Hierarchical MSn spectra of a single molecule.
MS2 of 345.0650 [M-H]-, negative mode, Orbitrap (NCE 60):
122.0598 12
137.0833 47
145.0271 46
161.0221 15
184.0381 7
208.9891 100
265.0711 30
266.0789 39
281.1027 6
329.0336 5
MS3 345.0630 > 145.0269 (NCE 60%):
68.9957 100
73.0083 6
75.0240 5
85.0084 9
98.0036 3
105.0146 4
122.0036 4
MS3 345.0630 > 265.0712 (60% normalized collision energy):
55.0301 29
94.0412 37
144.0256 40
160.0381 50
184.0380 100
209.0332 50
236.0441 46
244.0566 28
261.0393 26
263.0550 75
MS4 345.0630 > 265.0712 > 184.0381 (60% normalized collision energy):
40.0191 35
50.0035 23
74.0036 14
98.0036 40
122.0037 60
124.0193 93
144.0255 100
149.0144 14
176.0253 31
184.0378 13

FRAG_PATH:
C13H12F3N4O2S- -(C6H8N4O2S)-> C7H4F3-
Formula	C13H13F3N4O2S
Smiles	CN(C)c1ncc(NS(=O)(=O)c2cccc(C(F)(F)F)c2)cn1
